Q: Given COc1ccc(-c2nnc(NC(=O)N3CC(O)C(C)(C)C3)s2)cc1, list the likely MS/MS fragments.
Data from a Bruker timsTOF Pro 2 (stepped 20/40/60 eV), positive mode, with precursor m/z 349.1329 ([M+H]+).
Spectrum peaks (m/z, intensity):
abundant (>30%) | 234.034,349.134
less abundant (5-30%) | 98.097,116.108,133.053,134.061,142.087,147.056,191.015
low abundance (<5%) | 69.009,79.055,81.071,151.013,166.033,208.055,219.010
